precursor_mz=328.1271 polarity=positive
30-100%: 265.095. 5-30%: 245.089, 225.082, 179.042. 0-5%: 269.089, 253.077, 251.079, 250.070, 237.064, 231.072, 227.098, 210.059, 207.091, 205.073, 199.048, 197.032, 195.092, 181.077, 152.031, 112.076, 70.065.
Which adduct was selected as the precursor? [M+H]+. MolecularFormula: C15H16F3N3O2. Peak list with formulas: 265.095 C14H12F3N2+; 245.089 C14H11F2N2+; 199.048 C9H6F3N2+; 197.032 C9H4F3N2+; 179.042 C9H5F2N2+. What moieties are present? amide; alcohol; aniline nitrogen; nitrile; benzene ring; piperidine; trifluoromethyl. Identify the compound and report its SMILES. N#Cc1ccc(N2CCCC(O)(CC(N)=O)C2)c(C(F)(F)F)c1. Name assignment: 2-{1-[4-cyano-2-(trifluoromethyl)phenyl]-3-hydroxypiperidin-3-yl}acetamide. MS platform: Bruker timsTOF Pro 2. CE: 40 eV. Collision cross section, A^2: 167.9.
